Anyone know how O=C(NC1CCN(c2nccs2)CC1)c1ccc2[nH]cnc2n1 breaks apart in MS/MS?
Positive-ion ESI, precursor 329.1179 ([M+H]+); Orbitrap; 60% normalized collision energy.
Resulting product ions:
**large (over 30%)** 113.0165
**medium (5 to 30%)** 136.0505,139.0323,86.0056,167.0639
**small (up to 5%)** 164.0456,55.0540,58.9948
